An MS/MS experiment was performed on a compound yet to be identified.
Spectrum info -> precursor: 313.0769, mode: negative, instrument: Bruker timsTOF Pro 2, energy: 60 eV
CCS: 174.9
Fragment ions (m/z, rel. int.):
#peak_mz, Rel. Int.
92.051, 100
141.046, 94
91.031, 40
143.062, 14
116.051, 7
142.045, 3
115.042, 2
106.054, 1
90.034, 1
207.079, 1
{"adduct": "[M-H]-", "formula": "C15H14N4O2S", "smiles": "O=S(=O)(Nc1cccc(C)n1)c1cnn(-c2ccccc2)c1"}
